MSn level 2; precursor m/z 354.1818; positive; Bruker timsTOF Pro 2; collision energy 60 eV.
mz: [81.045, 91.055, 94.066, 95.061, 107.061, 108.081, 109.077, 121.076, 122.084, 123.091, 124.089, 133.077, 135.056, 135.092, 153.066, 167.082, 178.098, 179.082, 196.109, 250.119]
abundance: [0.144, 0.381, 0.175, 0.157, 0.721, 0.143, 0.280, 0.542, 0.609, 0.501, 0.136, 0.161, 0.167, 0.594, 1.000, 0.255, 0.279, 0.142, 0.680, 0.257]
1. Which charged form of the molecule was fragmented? [M+H]+
2. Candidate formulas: C20H23N3O3 (+1.6 ppm), C15H23F4N3O2 (+5.3 ppm), C10H24ClF4N7 (+7.8 ppm); 48 CHNOPSFCl formulas within 10 ppm
3. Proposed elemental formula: C20H23N3O3
4. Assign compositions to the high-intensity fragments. 196.109 C9H14N3O2+, 153.066 C7H9N2O2+, 135.092 C8H11N2+, 123.091 C7H11N2+, 122.084 C7H10N2+, 121.076 C7H9N2+, 107.061 C6H7N2+, 91.055 C7H7+
5. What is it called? (3RS,4RS)-4-(1-methyl-1H-imidazol-5-yl)-1-[(1s,3s)-3-phenylcyclobutanecarbonyl]pyrrolidine-3-carboxylic acid
6. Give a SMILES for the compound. Cn1cncc1C1CN(C(=O)C2CC(c3ccccc3)C2)CC1C(=O)O
